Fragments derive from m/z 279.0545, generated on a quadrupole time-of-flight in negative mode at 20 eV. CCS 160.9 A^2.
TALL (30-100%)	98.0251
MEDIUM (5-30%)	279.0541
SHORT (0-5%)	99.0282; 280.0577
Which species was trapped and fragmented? [M-H]-. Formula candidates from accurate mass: C13H13ClN2O3 (+1.1 ppm), C8H14Cl2N6O (+4.1 ppm), C6H15F3N4OS2 (-7.7 ppm); 43 CHNOPSFCl formulas within 10 ppm. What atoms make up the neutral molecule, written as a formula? C13H13ClN2O3. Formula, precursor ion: C13H12ClN2O3-. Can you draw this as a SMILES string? O=C(CCN1C(=O)CCC1=O)Nc1ccc(Cl)cc1.
